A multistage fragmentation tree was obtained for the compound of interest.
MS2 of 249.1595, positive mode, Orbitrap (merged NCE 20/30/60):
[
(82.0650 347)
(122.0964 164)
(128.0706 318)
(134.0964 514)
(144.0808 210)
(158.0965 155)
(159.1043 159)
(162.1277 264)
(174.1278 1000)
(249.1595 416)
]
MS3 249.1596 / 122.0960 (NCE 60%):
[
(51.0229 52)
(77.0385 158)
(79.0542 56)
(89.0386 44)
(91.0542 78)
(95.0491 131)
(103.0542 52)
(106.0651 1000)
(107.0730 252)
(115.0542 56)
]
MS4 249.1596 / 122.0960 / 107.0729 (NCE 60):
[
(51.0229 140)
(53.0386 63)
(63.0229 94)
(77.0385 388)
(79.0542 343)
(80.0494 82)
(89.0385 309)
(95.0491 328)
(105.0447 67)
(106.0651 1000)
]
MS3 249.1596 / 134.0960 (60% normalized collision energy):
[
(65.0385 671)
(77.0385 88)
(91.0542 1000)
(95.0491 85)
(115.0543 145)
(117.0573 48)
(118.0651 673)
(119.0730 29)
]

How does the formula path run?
C14H21N2O2+, minus C6H9NO2 gives C8H12N+, minus CH3 gives C7H9N+
C14H21N2O2+, minus C5H9NO2 gives C9H12N+
Q: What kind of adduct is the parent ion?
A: [M+H]+
Q: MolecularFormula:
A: C14H20N2O2
Q: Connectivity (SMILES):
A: CCC1CN(C)c2ccccc2CN1CC(=O)O
